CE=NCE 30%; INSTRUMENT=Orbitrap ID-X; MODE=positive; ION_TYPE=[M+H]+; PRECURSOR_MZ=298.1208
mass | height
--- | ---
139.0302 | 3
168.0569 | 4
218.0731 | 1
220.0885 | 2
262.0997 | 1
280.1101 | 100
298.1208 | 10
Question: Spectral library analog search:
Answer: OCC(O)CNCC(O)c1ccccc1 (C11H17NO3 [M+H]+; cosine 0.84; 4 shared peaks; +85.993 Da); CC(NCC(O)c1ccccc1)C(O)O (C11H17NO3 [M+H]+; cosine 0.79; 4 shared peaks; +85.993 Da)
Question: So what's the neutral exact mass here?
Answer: 297.1132
Question: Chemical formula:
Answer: C15H20ClNO3
Question: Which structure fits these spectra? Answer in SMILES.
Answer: C(C(O)c1cccc(Cl)c1)N1CCC(CC(=O)O)CC1
